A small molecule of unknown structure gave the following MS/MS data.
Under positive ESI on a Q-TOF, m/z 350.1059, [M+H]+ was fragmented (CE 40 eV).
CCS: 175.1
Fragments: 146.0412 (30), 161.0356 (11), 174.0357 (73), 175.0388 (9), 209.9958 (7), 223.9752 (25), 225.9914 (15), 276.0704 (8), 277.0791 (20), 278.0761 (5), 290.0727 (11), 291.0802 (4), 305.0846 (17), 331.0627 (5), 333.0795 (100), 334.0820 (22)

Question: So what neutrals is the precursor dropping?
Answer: H3N (ammonia) to 333.0795; CH3NO (formamide (or NH3 + CO)) to 305.0846
Question: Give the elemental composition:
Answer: C18H12FN5O2
Question: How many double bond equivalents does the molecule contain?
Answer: 15
Question: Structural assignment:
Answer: NC(=O)c1n[nH]c2ccc(NC(=O)c3cnc4ccc(F)cc4c3)cc12
